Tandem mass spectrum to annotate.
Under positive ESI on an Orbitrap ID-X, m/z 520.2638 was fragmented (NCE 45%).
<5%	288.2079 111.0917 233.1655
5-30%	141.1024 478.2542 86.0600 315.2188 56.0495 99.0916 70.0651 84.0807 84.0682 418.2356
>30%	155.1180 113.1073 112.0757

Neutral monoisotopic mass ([M+H]+): 520.2638 - 1.0073 = 519.2565 Da
109 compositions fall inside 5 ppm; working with C25H32F3N7O2 (-0.8 ppm; RDBE 12).
My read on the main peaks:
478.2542 C23H31F3N7O+, loss of ketene (C2H2O)
155.1180 C8H15N2O+, loss of C17H18F3N5O
141.1024 C7H13N2O+, loss of C18H20F3N5O
113.1073 C6H13N2+, loss of C19H20F3N5O2
112.0757 C6H10NO+, loss of C19H23F3N6O
Parts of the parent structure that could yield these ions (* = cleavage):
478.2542 *N1CCN(CCOc2ccc(C3CCN(C4=Nn5c(nnc5C(F)(F)F)CC4)CC3)cc2)CC1
155.1180 *CCN1CCN(C(C)=O)CC1
141.1024 *CN1CCN(C(C)=O)CC1
113.1073 *CCN1CCN(*)CC1
Final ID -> CC(=O)N1CCN(CCOc2ccc(C3CCN(C4=Nn5c(nnc5C(F)(F)F)CC4)CC3)cc2)CC1 | C25H32F3N7O2
Isomeric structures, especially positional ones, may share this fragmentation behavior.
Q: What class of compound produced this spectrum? Phenylpiperidines
